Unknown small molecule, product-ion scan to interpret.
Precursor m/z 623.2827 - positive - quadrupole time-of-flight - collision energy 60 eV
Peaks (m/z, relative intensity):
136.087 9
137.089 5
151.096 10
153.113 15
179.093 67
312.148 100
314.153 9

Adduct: [2M+H]+
Neutral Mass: 311.1382
Precursor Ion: C32H35N10O4+
Fragments: 179.093 C8H11N4O+; 153.113 C7H13N4+; 136.087 C7H10N3+
Formula: C16H17N5O2
Rdbe: 11
Groups: amide; benzene ring
Smiles: C1(NC(=O)Cc2noc3ccccc23)CCc2nnc(C)n2C1
